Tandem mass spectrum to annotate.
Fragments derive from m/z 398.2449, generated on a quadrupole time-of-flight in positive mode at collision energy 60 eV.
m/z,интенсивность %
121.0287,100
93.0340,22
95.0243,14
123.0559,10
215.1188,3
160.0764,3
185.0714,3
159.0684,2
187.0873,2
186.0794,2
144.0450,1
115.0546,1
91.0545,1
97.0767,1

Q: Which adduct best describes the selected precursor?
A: [M+H]+
Q: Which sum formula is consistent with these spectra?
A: C23H31N3O3
Q: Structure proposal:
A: CCn1cc(C2CN(C(=O)c3ccc(OCC4CCCCC4)cc3)CCO2)cn1
